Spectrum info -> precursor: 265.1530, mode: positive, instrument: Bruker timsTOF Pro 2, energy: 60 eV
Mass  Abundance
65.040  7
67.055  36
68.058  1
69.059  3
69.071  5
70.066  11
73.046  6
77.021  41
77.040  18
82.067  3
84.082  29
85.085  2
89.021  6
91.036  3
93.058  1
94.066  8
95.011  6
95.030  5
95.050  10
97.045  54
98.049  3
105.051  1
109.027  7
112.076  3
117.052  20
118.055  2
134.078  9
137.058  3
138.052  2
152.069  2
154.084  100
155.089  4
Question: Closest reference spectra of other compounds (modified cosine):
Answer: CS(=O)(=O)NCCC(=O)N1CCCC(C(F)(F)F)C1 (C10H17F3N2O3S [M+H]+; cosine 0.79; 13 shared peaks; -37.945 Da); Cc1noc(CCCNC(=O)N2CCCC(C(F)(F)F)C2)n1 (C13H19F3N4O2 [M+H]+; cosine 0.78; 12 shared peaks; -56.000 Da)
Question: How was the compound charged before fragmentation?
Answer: [M+H]+
Question: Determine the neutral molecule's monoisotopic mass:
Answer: 264.1449
Question: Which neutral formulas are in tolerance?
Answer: C12H19F3N2O (+2.9 ppm), C10H16N8O (+3.8 ppm), C9H20N4O5 (+8.9 ppm), C7H20N8OS (-8.9 ppm); 13 CHNOPSFCl formulas within 10 ppm
Question: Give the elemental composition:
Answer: C12H19F3N2O
Question: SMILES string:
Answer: NC1CCCC1C(=O)N1CCCC(C(F)(F)F)C1
